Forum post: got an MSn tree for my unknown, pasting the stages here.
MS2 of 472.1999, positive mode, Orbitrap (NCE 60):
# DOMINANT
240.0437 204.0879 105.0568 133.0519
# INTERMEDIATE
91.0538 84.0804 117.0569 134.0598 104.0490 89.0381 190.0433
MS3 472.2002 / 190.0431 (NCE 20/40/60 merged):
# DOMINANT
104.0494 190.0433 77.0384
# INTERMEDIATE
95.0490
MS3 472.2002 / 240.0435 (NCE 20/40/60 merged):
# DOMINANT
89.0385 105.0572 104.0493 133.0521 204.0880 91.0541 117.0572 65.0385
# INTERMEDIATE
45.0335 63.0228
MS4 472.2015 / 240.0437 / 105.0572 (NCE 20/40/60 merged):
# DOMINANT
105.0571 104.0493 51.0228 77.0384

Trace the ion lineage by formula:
C23H30N5O4S+, minus C14H20N2O gives C9H10N3O3S+, minus C2H3N2O3S gives C7H7N+
Question: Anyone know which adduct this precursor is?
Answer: [M+H]+
Question: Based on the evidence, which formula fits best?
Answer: C23H29N5O4S
Question: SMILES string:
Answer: CCc1ccccc1NC(=O)C1CCCCN1S(=O)(=O)c1ccc2c(c1)nnn2CCOC
